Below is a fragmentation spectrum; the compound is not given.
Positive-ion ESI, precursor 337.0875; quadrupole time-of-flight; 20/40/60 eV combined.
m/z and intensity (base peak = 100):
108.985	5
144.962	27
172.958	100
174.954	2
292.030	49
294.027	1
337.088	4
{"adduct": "[M+H]+", "neutral_mass": "336.0796", "formula": "C17H18Cl2N2O", "rdbe": "9", "smiles": "C(NC(=O)c1cc(Cl)ccc1Cl)C(c1ccccc1)N(C)C", "name": "2,5-dichloro-N-[2-(dimethylamino)-2-phenylethyl]benzamide"}
